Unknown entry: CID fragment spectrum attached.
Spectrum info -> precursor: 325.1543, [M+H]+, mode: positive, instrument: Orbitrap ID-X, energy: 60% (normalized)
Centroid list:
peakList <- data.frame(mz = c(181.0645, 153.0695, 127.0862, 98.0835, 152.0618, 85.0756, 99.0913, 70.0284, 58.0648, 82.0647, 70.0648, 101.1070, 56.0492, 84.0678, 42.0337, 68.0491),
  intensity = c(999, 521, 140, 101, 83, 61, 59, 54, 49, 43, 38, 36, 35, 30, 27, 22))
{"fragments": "181.0645 C13H9O+, 153.0695 C12H9+, 152.0618 C12H8+, 127.0862 C6H11N2O+, 98.0835 C5H10N2+", "formula": "C19H20N2O3", "smiles": "CN1CCN(C(=O)c2ccccc2-c2ccccc2C(=O)O)CC1"}
